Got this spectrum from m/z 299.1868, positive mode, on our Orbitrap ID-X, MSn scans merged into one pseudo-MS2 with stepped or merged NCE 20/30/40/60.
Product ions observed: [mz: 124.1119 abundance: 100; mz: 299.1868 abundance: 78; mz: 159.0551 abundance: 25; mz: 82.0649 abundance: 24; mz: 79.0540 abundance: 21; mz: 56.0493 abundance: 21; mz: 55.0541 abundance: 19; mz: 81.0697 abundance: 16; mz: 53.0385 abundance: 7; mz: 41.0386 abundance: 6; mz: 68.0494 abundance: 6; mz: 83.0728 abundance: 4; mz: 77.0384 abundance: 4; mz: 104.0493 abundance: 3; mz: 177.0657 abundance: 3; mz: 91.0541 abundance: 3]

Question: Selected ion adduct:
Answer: [M+H]+
Question: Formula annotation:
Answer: C17H22N4O
Question: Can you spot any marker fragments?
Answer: 77.0384 = phenyl
Question: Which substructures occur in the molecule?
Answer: amide, secondary amine, benzene ring, piperidine, pyrazole
Question: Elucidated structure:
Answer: Cn1nc(C(=O)NC2CC3CCCC(C2)N3)c2ccccc21
